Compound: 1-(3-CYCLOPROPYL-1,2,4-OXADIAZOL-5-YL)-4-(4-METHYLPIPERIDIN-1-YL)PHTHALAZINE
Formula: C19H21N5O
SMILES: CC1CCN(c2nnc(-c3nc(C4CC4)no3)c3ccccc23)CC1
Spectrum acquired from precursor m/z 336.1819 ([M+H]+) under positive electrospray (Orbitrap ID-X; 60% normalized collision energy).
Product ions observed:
1) 41.038, 114
2) 42.034, 227
3) 55.054, 213
4) 56.049, 676
5) 69.069, 358
6) 70.065, 123
7) 96.080, 87
8) 98.096, 1000
9) 115.053, 167
10) 129.044, 225
11) 129.069, 167
12) 142.064, 163
13) 156.055, 100
14) 156.080, 119
15) 226.122, 444
